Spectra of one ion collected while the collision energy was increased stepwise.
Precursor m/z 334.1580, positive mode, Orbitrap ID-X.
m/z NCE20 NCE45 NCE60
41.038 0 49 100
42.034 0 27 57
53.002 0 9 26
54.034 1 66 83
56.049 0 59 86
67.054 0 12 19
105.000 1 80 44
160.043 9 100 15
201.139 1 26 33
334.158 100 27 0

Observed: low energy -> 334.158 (C17H24N3O2S+) base peak; high energy -> 41.038 (C3H5+) base peak.
How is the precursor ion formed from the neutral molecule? [M+H]+. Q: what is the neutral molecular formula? C17H23N3O2S. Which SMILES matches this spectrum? c12ccccc1nc(C(C)(C)C)n2C1CN(S(=O)(=O)C2CC2)C1. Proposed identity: 2-tert-butyl-1-[1-(cyclopropanesulfonyl)azetidin-3-yl]-1H-1,3-benzodiazole.
